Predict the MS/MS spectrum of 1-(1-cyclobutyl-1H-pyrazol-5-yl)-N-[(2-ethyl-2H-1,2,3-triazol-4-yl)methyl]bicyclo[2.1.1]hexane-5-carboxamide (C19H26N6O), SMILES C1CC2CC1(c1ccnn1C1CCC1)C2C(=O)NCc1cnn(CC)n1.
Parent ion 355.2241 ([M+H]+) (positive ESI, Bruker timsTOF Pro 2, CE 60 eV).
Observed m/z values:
77.0389 9 C6H5+
79.0549 7 C6H7+
81.0457 17 C4H5N2+
82.0405 11 C3H4N3+
91.0547 5 C7H7+
106.0656 25 C7H8N+
110.0715 21 C5H8N3+
117.0575 4 C8H7N+
118.0580 15
119.0623 9 C7H7N2+
120.0809 5 C8H10N+
130.0656 5 C9H8N+
131.0627 16 C8H7N2+
132.0682 15 C8H8N2+
133.0767 100 C8H9N2+
145.0768 12 C9H9N2+
147.0924 15 C9H11N2+
157.0761 6 C10H9N2+
159.0922 5 C10H11N2+
171.0922 3 C11H11N2+
CCS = 189.7
